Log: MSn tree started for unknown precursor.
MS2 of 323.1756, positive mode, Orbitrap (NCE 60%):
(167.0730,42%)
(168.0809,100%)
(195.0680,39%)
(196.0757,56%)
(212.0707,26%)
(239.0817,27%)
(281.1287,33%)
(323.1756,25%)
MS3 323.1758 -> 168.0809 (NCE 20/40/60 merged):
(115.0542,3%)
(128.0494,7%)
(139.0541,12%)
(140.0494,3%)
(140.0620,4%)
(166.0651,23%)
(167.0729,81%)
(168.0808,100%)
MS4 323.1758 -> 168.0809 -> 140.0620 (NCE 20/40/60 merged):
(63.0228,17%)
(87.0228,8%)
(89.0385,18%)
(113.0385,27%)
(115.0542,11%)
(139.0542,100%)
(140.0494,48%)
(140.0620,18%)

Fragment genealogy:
C20H23N2O2+ -(C8H13NO2)-> C12H10N+ -(CH2N)-> C11H8+
ADDUCT: [M+H]+
FORMULA: C20H22N2O2
SMILES: CCCCCCNC(=O)c1cc(-c2ccco2)nc2ccccc12
